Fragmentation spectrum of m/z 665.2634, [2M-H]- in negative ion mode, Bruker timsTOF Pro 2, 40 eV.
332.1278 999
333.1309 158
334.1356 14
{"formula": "C16H19F4NO2", "fragments": "332.1278 C16H18F4NO2-"}
